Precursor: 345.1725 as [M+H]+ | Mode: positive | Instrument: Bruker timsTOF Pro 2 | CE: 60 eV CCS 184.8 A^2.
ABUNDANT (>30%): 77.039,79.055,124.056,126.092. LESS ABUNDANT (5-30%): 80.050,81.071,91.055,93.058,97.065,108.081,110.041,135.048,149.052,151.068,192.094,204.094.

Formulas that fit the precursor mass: C18H21FN4O2 (+1.1 ppm), C15H22F2N4O3 (-2.2 ppm), C17H26ClFN2O2 (-4.2 ppm), C18H26F2O2S (+8.9 ppm), C13H19F3N8 (-9.5 ppm); 52 CHNOPSFCl formulas within 10 ppm. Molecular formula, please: C18H21FN4O2. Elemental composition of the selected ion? C18H22FN4O2+. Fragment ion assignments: 192.094 C10H11FN3+, 126.092 C7H12NO+, 97.065 C6H9O+, 81.071 C6H9+, 77.039 C6H5+. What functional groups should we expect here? amide, alcohol, tertiary amine, benzene ring, piperidine, pyrrolidine, pyrazole. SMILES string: Cc1cc(NC(=O)CN2CC3C(CO)C3C2)n(-c2ccc(F)cc2)n1.
